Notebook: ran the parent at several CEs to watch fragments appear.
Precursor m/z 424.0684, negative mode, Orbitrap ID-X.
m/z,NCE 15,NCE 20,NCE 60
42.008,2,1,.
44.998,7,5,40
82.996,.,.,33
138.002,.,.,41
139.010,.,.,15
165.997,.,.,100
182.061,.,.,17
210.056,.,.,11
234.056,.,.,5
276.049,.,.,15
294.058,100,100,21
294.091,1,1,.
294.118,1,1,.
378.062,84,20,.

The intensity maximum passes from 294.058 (C17H12NO2S-) at low energy to 165.997 (C7H4NO2S-) at high energy.
1. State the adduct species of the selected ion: [M+HCOO]-
2. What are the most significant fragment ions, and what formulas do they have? 378.062 C21H16NO2S2-; 294.058 C17H12NO2S-; 276.049 C17H10NOS-; 210.056 C13H8NO2-; 182.061 C12H8NO-; 165.997 C7H4NO2S-; 139.010 C6H5NOS-; 138.002 C6H4NOS-
3. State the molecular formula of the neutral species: C21H17NO2S2
4. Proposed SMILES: c1ccc(C(O)(CNC(=O)c2cccc3ccccc23)c2ccsc2)s1
